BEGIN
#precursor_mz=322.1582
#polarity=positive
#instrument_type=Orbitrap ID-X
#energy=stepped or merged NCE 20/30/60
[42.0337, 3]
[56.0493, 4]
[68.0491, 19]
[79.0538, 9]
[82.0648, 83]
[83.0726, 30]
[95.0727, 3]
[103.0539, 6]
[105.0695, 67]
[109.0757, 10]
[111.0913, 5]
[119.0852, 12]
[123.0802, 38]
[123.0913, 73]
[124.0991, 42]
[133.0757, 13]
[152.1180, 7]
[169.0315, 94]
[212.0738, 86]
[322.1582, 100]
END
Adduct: [M+H]+
Fragments: 212.0738 C10H14NO2S+, 169.0315 C8H9O2S+, 123.0913 C7H11N2+
Formula: C16H23N3O2S
Rdbe: 7
Smiles: Cc1ccc(C)c(S(=O)(=O)N(C)Cc2c(C)nn(C)c2C)c1
